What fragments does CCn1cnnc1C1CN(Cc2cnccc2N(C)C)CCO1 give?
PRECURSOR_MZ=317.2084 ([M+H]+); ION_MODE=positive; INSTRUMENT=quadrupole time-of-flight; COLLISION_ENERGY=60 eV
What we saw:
65.0382=13 92.0497=40(C6H6N+) 94.0655=11(C6H8N+) 108.0809=13 118.0649=4(C8H8N+) 119.0606=30(C7H7N2+) 133.0779=4(C8H9N2+) 135.0921=100(C8H11N2+)
Collision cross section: 171.3
